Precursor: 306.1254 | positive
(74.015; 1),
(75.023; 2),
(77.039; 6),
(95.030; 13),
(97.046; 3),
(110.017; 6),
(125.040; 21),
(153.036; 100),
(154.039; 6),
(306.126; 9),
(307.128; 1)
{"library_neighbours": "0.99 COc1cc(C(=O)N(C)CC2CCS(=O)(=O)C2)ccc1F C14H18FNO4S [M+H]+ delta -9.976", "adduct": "[M+H]+", "formula": "C15H16FN3O3", "smiles": "COc1cc(C(=O)N2CCC(c3nc(C)no3)C2)ccc1F", "instrument": "Bruker timsTOF Pro 2", "collision_energy": "20/40/60 eV combined", "ccs": "169.2"}
